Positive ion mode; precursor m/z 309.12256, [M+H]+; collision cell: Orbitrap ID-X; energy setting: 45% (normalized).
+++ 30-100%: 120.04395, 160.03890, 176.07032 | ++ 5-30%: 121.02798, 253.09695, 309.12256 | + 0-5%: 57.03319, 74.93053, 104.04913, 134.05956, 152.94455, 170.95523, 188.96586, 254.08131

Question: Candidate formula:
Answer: C18H16N2O3
Question: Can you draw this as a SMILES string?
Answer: CCC(=O)Nc1ccc(-c2nc3c(C)cccc3c(=O)o2)cc1
